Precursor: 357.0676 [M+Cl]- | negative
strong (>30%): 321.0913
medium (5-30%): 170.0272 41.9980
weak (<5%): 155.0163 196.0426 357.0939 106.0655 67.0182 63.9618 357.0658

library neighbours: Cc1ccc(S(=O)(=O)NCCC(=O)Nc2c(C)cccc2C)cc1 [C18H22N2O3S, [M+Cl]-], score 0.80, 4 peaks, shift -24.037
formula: C15H18N2O4S
fragments: 321.0913 C15H17N2O4S-; 41.9980 CNO-
neutral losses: ClH (hydrogen chloride) to 321.0913
groups: amide, sulfonamide, benzene ring, furan
smiles: Cc1ccc(S(=O)(=O)NCCCNC(=O)c2ccco2)cc1
name: N-(3-{[(4-methylphenyl)sulfonyl]amino}propyl)-2-furamide
instrument: Orbitrap ID-X
collision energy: merged NCE 15/20/60
